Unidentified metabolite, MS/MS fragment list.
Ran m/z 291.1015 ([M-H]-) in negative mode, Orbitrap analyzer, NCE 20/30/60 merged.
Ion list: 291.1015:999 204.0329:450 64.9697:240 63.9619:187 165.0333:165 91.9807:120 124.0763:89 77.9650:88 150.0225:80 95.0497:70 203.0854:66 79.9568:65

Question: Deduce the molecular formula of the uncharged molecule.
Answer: C11H20N2O5S
Question: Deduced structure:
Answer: O=C(O)CCC1CCN(S(=O)(=O)N2CCOCC2)C1
